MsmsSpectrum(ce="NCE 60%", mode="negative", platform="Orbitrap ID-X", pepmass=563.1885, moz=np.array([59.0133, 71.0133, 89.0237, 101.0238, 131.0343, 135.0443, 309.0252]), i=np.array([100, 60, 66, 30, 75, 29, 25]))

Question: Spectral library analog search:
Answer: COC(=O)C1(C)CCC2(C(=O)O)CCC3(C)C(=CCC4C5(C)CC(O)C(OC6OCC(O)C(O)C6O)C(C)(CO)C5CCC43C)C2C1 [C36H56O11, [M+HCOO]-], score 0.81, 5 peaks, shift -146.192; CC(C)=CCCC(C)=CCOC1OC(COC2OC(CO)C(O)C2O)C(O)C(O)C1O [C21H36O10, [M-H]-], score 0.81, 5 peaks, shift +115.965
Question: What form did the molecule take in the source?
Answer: [M+Cl]-
Question: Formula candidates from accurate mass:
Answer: C21H35ClF6N2O4 (+0.3 ppm), C24H43Cl2FN2OS2 (+2.5 ppm), C25H36O12 (-3.0 ppm), C23H37N4O6PS (+3.7 ppm), C14H32F4N10O5S (-4.4 ppm); 193 CHNOPSFCl formulas within 5 ppm
Question: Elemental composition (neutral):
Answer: C25H36O12
Question: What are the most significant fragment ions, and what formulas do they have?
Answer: 131.0343 C5H7O4-, 101.0238 C4H5O3-, 89.0237 C3H5O3-, 71.0133 C3H3O2-, 59.0133 C2H3O2-
Question: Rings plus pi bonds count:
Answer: 8
Question: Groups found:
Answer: alcohol, glycoside, alkyne
Question: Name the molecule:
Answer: Coreoside b
Question: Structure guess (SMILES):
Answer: OCC1OC(OC(CCO)CCC=CC#CC#CC=CCO)C(OC2OCC(O)C(O)C2O)C(O)C1O
